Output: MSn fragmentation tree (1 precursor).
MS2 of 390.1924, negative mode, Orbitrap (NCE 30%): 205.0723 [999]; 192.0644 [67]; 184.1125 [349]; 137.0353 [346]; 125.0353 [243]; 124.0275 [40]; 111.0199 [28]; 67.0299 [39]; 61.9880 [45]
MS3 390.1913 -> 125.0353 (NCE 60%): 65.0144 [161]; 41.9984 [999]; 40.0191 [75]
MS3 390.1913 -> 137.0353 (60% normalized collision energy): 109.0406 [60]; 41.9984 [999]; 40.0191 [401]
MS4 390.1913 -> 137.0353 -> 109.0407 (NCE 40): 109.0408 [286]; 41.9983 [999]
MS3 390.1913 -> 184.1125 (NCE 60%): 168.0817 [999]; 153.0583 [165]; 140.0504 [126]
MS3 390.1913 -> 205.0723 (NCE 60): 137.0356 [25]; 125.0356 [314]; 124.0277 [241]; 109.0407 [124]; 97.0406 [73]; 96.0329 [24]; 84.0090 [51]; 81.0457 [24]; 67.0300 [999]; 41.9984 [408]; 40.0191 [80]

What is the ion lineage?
C22H24N5O2- -(C17H19N3)-> C5H5N2O2-
C22H24N5O2- -(C16H19N3)-> C6H5N2O2- -(CO)-> C5H5N2O-
C22H24N5O2- -(C9H10N4O2)-> C13H14N-
C22H24N5O2- -(C13H15N)-> C9H9N4O2-
Ionized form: [M-H]-
Anyone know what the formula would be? C22H25N5O2
Canonical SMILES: C=CC(C)(C)C12CC3C(=O)NC(Cc4cnc[nH]4)C(=O)N3C1Nc1ccccc12
Structure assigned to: 3,12-Dihydroroquefortine
